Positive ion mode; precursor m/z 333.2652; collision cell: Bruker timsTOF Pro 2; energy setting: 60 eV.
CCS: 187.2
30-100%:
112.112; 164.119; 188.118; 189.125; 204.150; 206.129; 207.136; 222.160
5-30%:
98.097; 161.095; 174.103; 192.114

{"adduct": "[M+H]+", "formula": "C19H32N4O", "fragments": "222.160 C12H20N3O+; 207.136 C11H17N3O+; 206.129 C11H16N3O+; 204.150 C12H18N3+; 188.118 C11H14N3+; 174.103 C10H12N3+; 164.119 C9H14N3+; 112.112 C7H14N+", "rdbe": "6", "smiles": "CC(C)(C)c1nccc(N2CCC(OCCN3CCCCC3)C2)n1"}
